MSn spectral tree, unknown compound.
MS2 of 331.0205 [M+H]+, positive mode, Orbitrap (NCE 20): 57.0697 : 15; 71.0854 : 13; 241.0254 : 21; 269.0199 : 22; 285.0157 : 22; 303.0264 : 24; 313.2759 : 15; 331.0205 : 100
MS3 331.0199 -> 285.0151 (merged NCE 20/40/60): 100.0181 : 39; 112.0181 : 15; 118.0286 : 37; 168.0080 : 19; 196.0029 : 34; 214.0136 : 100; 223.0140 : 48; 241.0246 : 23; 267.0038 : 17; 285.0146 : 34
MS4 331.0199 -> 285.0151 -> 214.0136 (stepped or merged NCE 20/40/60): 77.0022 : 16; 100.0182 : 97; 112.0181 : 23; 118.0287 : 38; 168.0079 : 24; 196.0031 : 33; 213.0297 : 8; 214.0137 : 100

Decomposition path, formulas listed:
C14H7N2O8+ -(CH2O2)-> C13H5N2O6+ -(C2HNO2)-> C11H4NO4+
Formula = C14H6N2O8
Class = Pyrroloquinolines
Smiles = OC(=O)c1cc(C(=O)O)nc2c1-c1[nH]c(C(=O)O)cc1C(=O)C2=O
Name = pyrroloquinoline quinone
